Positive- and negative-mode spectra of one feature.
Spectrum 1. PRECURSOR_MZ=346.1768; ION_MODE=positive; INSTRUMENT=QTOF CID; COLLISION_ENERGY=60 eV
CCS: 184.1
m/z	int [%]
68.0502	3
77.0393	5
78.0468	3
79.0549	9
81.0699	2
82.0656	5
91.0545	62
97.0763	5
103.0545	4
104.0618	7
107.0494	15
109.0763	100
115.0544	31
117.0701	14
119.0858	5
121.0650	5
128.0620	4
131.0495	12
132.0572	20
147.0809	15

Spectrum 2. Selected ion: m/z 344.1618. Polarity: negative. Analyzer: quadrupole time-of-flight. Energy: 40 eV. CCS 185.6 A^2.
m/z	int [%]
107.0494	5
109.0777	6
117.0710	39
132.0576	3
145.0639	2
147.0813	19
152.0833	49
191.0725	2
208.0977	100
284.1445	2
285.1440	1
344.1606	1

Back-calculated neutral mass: 345.1695 from 346.1768 as [M+H]+, 345.1691 from 344.1618 as [M-H]-.
Molecular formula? C18H23N3O4
Major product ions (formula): from the [M+H]+ precursor, 132.0572 C7H6N3+; 115.0544 C9H7+; 109.0763 C6H9N2+; 107.0494 C7H7O+; 91.0545 C7H7+
Compound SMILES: c1(OC)cccc(C(C)(CC(=O)O)NC(=O)Cn2nc(C)cc2C)c1
Title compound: 3-[2-(3,5-dimethyl-1H-pyrazol-1-yl)acetamido]-3-(3-methoxyphenyl)butanoic acid
